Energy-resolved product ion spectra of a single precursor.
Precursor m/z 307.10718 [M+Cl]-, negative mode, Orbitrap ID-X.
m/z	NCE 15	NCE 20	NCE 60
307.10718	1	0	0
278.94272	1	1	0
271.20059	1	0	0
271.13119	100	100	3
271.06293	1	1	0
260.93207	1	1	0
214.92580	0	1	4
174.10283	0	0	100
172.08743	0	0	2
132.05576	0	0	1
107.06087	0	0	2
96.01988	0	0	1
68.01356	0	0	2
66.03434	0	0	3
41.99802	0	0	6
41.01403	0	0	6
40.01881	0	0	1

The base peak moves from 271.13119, C13H15N6O-, at the lowest energy to 174.10283, C10H12N3-, at the highest.
Molecular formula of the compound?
C13H16N6O
Output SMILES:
O=c1[nH]nc(CNc2nc(C3CC3)nc3c2CCC3)[nH]1
